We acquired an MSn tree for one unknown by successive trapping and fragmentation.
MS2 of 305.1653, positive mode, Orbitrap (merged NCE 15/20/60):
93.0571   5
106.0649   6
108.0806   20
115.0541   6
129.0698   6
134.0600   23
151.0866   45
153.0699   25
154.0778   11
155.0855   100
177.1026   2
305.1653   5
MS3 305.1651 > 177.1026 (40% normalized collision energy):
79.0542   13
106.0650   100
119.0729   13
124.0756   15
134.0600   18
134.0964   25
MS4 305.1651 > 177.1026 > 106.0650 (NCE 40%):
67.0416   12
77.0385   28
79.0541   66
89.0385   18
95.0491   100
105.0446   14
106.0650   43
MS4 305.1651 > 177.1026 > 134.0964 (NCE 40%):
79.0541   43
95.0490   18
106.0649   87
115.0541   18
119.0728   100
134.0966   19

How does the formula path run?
C20H21N2O+ -(C10H8)-> C10H13N2O+ -(C3H5NO)-> C7H8N+
C20H21N2O+ -(C10H8)-> C10H13N2O+ -(CHNO)-> C9H12N+
- Which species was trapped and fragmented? [M+H]+
- Provide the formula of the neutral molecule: C20H20N2O
- In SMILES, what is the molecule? c1ccc(C(C)NC(=O)c2cc(N)ccc2C)c2ccccc12
